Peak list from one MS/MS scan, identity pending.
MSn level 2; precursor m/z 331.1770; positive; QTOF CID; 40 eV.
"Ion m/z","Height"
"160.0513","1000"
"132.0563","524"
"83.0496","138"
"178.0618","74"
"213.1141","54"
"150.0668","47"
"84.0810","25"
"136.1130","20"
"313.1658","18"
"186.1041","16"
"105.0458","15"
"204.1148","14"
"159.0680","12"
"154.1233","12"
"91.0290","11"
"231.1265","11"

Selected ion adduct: [M+H]+
What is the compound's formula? C17H22N4O3
Structure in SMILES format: Cn1cnc2c(C(=O)N3CC(C)(C)OC4(CCOC4)C3)ccnc21
